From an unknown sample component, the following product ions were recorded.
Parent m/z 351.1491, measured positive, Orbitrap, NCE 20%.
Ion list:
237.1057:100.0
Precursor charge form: [M+H]+. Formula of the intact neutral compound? C16H22N4O3S. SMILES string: COCc1noc(C2CCCCN2CC(=O)NCc2cccs2)n1.
